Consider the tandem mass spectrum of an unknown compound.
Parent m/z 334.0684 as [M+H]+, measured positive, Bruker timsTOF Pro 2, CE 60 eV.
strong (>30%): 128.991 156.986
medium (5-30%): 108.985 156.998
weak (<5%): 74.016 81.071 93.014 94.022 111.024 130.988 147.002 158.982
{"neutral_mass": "333.0602", "fragments": "156.986 C7H3ClFO+, 128.991 C6H3ClF+", "formula": "C14H17ClFNO3S", "groups": "amide; benzene ring; aryl fluoride; aryl chloride", "smiles": "CS(=O)(=O)C1CCCCC1NC(=O)c1ccc(F)cc1Cl"}
